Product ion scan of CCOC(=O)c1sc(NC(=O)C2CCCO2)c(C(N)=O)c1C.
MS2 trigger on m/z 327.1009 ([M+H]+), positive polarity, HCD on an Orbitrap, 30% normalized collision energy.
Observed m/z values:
LARGE (30-100%): m/z 71.0490 [C4H7O+] 281.0591 [C12H13N2O4S+]
MEDIUM (5-30%): m/z 91.0541 212.0375 [C9H10NO3S+] 229.0642 [C9H13N2O3S+] 263.0483 [C12H11N2O3S+] 310.0743 [C14H16NO5S+] 327.1007 [C14H19N2O5S+]
